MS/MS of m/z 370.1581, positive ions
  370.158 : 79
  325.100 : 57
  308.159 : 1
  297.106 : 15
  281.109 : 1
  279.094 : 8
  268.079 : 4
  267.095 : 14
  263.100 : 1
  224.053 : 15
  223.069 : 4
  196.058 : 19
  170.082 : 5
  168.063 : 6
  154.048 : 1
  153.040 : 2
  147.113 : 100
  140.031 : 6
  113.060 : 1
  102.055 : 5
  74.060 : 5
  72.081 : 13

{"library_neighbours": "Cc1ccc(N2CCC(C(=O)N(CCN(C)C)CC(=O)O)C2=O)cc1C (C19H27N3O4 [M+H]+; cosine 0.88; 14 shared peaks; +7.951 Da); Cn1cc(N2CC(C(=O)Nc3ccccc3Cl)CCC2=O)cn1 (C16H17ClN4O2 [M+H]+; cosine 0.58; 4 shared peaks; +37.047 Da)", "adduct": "[M+H]+", "neutral_mass": "369.1500", "formula": "C17H21F2N3O4", "precursor_ion": "C17H22F2N3O4+", "fragments": "325.100 C15H15F2N2O4+, 196.058 C10H8F2NO+, 147.113 C6H15N2O2+", "groups": "carboxylic acid, amide, lactam, tertiary amine, benzene ring, aryl fluoride", "smiles": "Fc1ccc(N2CCC(C(=O)N(CCN(C)C)CC(=O)O)C2=O)cc1F", "instrument": "Bruker timsTOF Pro 2", "collision_energy": "20/40/60 eV combined", "ccs": "182.1"}
